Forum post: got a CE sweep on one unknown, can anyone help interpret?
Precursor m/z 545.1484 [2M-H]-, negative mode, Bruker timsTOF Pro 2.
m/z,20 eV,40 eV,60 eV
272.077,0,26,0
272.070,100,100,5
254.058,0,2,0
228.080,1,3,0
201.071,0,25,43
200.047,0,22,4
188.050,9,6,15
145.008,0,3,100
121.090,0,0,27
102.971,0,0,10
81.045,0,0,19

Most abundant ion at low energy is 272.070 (C10H14N3O4S-); at high energy it is 145.008 (C4H5N2O2S-).
fragments: 272.070 C10H14N3O4S-, 188.050 C6H10N3O2S-, 145.008 C4H5N2O2S-, 81.045 C4H5N2-
formula: C10H15N3O4S
smiles: CCN(C1(C(=O)O)CC1)S(=O)(=O)c1cnn(C)c1
